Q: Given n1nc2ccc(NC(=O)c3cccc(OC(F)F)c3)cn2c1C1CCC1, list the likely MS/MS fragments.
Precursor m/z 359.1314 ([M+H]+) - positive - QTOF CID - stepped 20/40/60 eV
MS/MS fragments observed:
big peaks [> 30 %]: 171.0260 331.1007 359.1322
mid-size peaks [5–30 %]: 95.0300 143.0314
small peaks [≤ 5 %]: 75.0233 115.0359 134.0720 151.0199 162.0669 263.0931 264.0994 311.0936
